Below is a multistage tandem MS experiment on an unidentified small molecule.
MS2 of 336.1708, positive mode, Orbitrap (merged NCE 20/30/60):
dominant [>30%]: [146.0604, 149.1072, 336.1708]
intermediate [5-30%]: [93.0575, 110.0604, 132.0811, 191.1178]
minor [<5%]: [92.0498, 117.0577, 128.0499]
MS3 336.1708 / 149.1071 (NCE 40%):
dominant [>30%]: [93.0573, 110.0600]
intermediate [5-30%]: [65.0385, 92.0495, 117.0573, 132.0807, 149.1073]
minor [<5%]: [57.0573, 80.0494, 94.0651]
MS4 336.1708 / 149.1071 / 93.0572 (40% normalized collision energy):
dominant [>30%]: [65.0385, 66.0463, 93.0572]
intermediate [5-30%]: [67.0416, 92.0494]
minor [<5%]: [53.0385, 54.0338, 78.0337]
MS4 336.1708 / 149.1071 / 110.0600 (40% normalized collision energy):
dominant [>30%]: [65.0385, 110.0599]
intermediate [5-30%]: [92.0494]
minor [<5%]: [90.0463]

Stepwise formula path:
C20H22N3O2+, minus C11H9NO2 gives C9H13N2+, minus C3H6N gives C6H7N+
ADDUCT	[M+H]+
FORMULA	C20H21N3O2
SMILES	O=C1CC(CC(=O)N(Cc2ccccn2)C2CC2)c2ccccc2N1
